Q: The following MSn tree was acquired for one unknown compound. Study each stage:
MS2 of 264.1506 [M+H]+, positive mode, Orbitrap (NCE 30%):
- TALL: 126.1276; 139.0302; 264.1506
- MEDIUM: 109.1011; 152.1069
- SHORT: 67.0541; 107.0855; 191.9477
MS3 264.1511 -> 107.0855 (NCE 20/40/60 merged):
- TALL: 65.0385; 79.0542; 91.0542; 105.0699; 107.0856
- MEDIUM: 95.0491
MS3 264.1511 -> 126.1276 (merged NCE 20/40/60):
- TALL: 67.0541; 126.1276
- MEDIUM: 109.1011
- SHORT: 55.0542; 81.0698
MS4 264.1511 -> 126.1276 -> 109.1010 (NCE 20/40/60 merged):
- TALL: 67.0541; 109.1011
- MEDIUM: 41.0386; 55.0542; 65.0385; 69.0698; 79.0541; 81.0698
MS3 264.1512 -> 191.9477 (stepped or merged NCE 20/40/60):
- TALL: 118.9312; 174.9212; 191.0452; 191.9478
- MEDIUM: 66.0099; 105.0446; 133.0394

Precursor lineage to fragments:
C14H19FN3O+ -(C6H8FN3O)-> C8H11+
C14H19FN3O+ -(C6H3FN2O)-> C8H16N+ -(H3N)-> C8H13+
{"formula": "C14H18FN3O", "name": "N-(6-fluoropyridin-3-yl)-3-azabicyclo[3.3.1]nonane-3-carboxamide", "smiles": "O=C(Nc1ccc(F)nc1)N1CC2CCCC(C2)C1"}
